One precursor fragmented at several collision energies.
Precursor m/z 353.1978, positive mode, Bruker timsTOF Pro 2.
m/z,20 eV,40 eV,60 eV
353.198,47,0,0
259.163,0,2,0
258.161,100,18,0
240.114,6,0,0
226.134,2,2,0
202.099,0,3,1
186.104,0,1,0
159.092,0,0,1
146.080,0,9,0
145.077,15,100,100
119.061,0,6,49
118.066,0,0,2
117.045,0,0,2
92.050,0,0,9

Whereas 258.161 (C15H20N3O+) is the most intense fragment under gentle conditions, 145.077 (C9H9N2+) prevails under harsh ones.
- By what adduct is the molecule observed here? [M+H]+
- Elemental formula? C20H24N4O2
- Annotation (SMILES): COC1CC(COc2cccnc2)N(Cc2cn3cc(C)ccc3n2)C1
